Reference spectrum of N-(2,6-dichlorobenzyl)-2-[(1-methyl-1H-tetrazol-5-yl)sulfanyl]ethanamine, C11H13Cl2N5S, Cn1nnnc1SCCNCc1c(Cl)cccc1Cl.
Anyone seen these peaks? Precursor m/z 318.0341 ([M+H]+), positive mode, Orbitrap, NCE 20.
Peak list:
+++ above 30% of base peak | 233.990 [C9H10Cl2NS+] / 202.018 [C9H10Cl2N+] / 188.003
++ 5-30% | 318.034 [C11H14Cl2N5S+] / 158.976 [C7H5Cl2+]
+ below 5% | 190.948 / 173.987 [C7H6Cl2N+] / 170.990 / 143.038 [C4H7N4S+] / 131.051
